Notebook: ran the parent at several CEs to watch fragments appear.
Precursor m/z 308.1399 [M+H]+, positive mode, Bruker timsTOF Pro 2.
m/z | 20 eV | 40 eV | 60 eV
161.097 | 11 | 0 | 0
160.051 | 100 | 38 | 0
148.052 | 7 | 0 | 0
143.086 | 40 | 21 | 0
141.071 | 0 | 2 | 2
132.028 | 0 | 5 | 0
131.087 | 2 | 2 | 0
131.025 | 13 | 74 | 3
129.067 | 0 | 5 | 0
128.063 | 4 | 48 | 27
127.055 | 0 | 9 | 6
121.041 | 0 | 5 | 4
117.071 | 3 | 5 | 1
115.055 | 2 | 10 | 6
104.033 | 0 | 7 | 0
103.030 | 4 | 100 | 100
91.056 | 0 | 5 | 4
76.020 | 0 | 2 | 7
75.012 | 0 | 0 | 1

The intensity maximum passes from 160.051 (C8H6N3O+) at low energy to 103.030 (C6H3N2+) at high energy.
Give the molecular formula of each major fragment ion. 161.097 C11H13O+, 160.051 C8H6N3O+, 143.086 C11H11+, 131.025 C7H3N2O+, 128.063 C10H8+, 103.030 C6H3N2+. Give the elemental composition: C18H17N3O2. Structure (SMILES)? N#Cc1ccc(C(=O)NCC2CCOC2c2ccccc2)nc1. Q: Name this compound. 5-cyano-N-{[(2R,3S)-2-phenyloxolan-3-yl]methyl}pyridine-2-carboxamide.
